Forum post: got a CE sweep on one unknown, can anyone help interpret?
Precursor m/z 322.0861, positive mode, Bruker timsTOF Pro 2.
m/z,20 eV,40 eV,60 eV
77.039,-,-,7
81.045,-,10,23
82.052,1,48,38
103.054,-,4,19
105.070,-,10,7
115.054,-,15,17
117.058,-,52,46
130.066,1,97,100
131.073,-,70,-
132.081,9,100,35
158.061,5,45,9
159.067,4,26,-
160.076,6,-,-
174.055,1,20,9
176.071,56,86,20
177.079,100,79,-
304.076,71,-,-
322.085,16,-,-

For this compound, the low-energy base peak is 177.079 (C10H11NO2+) and the high-energy base peak is 130.066 (C9H8N+).
Question: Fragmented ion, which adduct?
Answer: [M+H]+
Question: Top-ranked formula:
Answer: C14H15N3O4S
Question: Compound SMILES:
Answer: c12cccc(C(=O)O)c1CCCN2S(=O)(=O)c1cnn(C)c1
